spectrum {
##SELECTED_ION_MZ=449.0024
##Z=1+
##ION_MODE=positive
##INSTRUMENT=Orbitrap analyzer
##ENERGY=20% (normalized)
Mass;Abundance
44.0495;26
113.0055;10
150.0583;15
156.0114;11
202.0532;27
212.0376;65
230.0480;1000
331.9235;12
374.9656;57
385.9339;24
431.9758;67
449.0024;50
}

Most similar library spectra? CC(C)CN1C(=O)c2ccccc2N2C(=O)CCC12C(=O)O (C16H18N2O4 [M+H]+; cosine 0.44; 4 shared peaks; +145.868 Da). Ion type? [M+H]+. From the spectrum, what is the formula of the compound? C15H17IN2O4S. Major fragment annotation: 431.9758 C15H15INO4S+, 374.9656 C12H12IN2O2S+, 230.0480 C9H12NO4S+, 212.0376 C9H10NO3S+. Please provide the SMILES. CCOC(=O)C(N)CSC1CC(=O)N(c2ccc(I)cc2)C1=O.
